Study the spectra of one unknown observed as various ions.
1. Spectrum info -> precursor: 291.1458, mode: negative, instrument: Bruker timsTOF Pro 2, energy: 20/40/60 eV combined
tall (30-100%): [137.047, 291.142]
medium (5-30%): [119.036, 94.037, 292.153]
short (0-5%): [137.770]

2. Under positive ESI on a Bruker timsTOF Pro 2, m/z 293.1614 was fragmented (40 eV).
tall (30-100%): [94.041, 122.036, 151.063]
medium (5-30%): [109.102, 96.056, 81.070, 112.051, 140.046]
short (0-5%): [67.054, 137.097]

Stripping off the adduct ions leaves 292.1531 from 291.1458 as [M-H]-, 292.1541 from 293.1614 as [M+H]+.
What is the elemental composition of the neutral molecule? C14H20N4O3
Note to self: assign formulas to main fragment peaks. from the [M-H]- precursor, 137.047 C5H5N4O-; 119.036 C5H3N4-
Canonical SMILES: Nc1nccnc1C(=O)NCC(C(=O)O)C1CCCCC1
